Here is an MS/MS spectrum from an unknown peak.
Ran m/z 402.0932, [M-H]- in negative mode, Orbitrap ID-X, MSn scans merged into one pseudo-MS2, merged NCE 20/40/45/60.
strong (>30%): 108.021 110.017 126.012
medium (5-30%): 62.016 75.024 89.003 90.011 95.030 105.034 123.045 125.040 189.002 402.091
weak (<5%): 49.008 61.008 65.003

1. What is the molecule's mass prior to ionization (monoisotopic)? 403.1002
2. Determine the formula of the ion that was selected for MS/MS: C19H17FN3O4S-
3. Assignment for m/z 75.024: C6H3-
4. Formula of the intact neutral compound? C19H18FN3O4S
5. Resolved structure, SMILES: COc1ccc(-c2ccc(C)c(NS(=O)(=O)c3ccc(OC)c(F)c3)c2)nn1
